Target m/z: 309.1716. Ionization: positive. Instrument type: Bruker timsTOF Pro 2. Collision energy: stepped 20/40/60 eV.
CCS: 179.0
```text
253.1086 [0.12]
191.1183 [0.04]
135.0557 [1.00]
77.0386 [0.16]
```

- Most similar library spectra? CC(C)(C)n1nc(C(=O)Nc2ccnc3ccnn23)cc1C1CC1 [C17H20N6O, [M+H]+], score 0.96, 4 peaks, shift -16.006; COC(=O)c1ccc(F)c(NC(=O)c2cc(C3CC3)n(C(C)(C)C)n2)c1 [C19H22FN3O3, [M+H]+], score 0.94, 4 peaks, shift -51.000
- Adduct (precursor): [M+H]+
- Neutral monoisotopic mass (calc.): 308.1637
- Elemental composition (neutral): C18H20N4O
- Which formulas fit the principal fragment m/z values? 253.1086 C14H13N4O+, 191.1183 C11H15N2O+, 135.0557 C7H7N2O+, 77.0386 C6H5+
- Which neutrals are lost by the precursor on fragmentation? C4H8 (butene) to 253.1086
- Class-specific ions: 77.0386 = phenyl
- What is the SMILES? CC(C)(C)n1nc(C(=O)Nc2ccccc2C#N)cc1C1CC1
- Molecule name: 1-tert-butyl-N-(2-cyanophenyl)-5-cyclopropyl-1H-pyrazole-3-carboxamide
